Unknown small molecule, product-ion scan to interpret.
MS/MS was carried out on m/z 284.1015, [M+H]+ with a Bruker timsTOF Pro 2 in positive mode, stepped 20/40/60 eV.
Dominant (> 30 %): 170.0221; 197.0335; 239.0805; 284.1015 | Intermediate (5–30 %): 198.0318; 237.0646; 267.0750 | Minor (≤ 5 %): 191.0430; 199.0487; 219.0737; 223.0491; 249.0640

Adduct [M+H]+ -> M = 284.1015 - 1.0073 = 283.0942 Da
Formula: C13H12F3N3O, +3.5 ppm, RDBE 8 (one of 30 candidates at 10 ppm).
Key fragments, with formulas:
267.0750 C13H10F3N2O+, loss of ammonia (H3N)
239.0805 C12H10F3N2+, loss of formamide (or NH3 + CO) (CH3NO)
237.0646 C12H8F3N2+, loss of CH5NO
197.0335 C9H4F3N2+, loss of C4H9NO
170.0221 C8H3F3N+, loss of C5H10N2O
Substructures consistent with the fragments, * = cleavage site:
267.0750 *C(=O)C1CCN(c2ccc(C#N)c(C(F)(F)F)c2)C1
239.0805 *C1CCN(c2ccc(C#N)c(C(F)(F)F)c2)C1
237.0646 *C1CCN(c2ccc(C#N)c(C(F)(F)F)c2)C1
170.0221 *c1ccc(C#N)c(C(F)(F)F)c1
Note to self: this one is N#Cc1ccc(N2CCC(C(N)=O)C2)cc1C(F)(F)F, C13H12F3N3O.
